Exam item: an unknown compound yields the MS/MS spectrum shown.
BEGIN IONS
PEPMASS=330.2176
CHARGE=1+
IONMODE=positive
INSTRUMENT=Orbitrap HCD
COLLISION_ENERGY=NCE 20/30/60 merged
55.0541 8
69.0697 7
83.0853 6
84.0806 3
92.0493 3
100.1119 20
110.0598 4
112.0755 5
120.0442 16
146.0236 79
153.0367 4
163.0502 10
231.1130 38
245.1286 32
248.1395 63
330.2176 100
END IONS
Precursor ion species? [M+H]+. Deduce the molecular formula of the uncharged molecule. C19H27N3O2. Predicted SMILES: O=C(Nc1cccc(C(=O)N2CCCCC2)c1)NC1CCCCC1.
